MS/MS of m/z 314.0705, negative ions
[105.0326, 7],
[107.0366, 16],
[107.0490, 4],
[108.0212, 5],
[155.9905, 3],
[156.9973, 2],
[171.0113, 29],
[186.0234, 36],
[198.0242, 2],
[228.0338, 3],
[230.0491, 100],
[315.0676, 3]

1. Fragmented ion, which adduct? [M-H]-
2. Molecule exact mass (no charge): 315.0777
3. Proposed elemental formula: C13H17NO6S
4. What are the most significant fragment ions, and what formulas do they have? 171.0113 C7H7O3S-, 108.0212 C6H4O2-, 107.0490 C7H7O-, 105.0326 C7H5O-
5. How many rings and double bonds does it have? 6
6. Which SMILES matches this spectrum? N1(S(=O)(=O)c2ccccc2OC)CCOC(CC(=O)O)C1
7. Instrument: Bruker timsTOF Pro 2
8. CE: stepped 20/40/60 eV
9. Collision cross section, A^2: 187.4
